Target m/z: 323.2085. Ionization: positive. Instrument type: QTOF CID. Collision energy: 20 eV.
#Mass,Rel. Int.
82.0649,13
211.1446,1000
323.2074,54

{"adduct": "[M+H]+", "formula": "C16H26N4O3", "smiles": "CC(C)c1nc(C2CCCN2CC(=O)NCC2CCOC2)no1"}
